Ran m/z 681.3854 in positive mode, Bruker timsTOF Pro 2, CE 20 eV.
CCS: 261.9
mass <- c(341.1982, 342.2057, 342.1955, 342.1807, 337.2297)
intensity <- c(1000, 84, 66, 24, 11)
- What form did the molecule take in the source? [2M+H]+
- Molecular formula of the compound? C19H24N4O2
